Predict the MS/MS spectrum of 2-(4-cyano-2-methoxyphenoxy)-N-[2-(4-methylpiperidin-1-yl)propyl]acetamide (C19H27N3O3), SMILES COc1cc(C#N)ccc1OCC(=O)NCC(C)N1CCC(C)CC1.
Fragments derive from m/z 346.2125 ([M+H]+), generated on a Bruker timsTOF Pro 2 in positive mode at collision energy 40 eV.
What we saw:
MEDIUM (5–30 %):
70.065 [C4H8N+],84.045 [C4H6NO+],98.061 [C5H8NO+],100.113 [C6H14N+],126.129 [C8H16N+],140.144 [C9H18N+],147.032 [C8H5NO2+],247.108 [C13H15N2O3+]
STRONG (> 30 %):
99.069 [C5H9NO+],162.056 [C9H8NO2+]
CCS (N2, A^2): 191.7
